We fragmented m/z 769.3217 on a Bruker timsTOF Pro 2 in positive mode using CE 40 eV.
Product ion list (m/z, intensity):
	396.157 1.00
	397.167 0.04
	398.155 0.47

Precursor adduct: [2M+Na]+
Chemical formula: C19H24ClN5O
Precursor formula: C38H48Cl2N10NaO2+
